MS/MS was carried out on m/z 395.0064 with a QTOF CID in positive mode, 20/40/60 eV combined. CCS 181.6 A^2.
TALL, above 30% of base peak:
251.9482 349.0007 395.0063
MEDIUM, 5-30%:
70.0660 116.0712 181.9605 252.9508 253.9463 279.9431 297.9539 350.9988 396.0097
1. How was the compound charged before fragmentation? [M+H]+
2. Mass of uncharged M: 393.9987
3. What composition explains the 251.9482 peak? C10H7BrNS+
4. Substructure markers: 70.0660 = pyrrolinium (proline/pyrrolidine immonium)
5. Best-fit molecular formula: C16H15BrN2O3S
6. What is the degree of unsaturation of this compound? 10
7. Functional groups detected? carboxylic acid; amide; benzene ring; pyrrolidine; thiazole; aryl bromide
8. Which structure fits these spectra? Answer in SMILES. O=C(O)C1CCCN1C(=O)Cc1csc(-c2cccc(Br)c2)n1
